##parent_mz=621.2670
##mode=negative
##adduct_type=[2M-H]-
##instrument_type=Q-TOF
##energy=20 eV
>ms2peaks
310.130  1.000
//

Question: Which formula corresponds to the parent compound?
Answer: C15H21NO6
Question: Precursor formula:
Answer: C30H41N2O12-
Question: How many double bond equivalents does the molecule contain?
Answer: 6
